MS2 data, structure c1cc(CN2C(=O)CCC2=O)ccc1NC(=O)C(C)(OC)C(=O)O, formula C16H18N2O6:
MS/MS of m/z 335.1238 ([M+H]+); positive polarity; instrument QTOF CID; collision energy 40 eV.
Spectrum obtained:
**strong (> 30 %)** 106.066 158.060 162.092
**medium (5–30 %)** 103.040 107.049 130.066 132.045 134.073 177.079 190.087 192.102 257.092
**weak (≤ 5 %)** 117.070 149.097 229.098
